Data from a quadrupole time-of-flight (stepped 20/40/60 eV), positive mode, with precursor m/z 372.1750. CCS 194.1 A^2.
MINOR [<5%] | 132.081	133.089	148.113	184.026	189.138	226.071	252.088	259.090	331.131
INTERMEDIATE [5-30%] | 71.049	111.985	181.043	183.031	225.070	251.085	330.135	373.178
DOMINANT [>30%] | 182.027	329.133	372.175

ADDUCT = [M+H]+
FORMULA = C20H25N3O2S
SMILES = Cc1cccc(N2CCN(C(=O)c3csc(C4CCCO4)n3)CC2)c1C
